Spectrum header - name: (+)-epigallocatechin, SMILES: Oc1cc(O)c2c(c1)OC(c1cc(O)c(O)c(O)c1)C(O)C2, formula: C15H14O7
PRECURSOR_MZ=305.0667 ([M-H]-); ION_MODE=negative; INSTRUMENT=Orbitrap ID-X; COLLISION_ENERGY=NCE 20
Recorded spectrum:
125.0245;0.65 (C6H5O3-), 137.0245;0.21 (C7H5O3-), 139.0402;0.18 (C7H7O3-), 161.0244;0.02 (C9H5O3-), 165.0194;0.28 (C8H5O4-), 167.0350;0.21 (C8H7O4-), 177.0557;0.04, 179.0349;0.43 (C9H7O4-), 191.0711;0.02, 203.0347;0.03, 204.0426;0.03, 219.0658;0.22 (C12H11O4-), 221.0449;0.13, 243.0645;0.02, 261.0757;0.15 (C14H13O5-), 305.0652;1.00 (C15H13O7-)
